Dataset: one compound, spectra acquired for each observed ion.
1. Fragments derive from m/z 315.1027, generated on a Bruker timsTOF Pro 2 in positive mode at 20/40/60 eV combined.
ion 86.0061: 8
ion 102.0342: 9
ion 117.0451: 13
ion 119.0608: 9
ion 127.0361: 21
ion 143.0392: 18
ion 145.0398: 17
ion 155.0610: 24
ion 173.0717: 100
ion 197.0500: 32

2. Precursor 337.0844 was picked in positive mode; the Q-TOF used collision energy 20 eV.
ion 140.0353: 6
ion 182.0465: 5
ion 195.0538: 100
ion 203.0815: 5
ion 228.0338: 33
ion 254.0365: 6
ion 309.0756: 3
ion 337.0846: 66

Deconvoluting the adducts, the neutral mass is 314.0954 from 315.1027 as [M+H]+; 314.0952 from 337.0844 as [M+Na]+.
Formula: C14H14N6OS
Fragments: from the [M+Na]+ precursor, 228.0338 C10H6N5S+, 195.0538 C10H8N2NaO+, 140.0353 C7H5N2Na+
Smiles: c1ccc(C#N)c(NC(=O)CCSc2nnnn2C2CC2)c1
